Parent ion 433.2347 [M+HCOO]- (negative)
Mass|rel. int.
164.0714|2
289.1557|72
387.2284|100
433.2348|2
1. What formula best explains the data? C22H32N2O4
2. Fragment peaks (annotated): 387.2284 C22H31N2O4-; 289.1557 C16H21N2O3-
3. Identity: N-[1-(4-ethoxybenzoyl)piperidin-4-yl]-2-(1-hydroxycyclohexyl)acetamide
4. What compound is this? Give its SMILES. CCOc1ccc(C(=O)N2CCC(NC(=O)CC3(O)CCCCC3)CC2)cc1
5. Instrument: Bruker timsTOF Pro 2
6. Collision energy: 20 eV
7. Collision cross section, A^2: 217.2
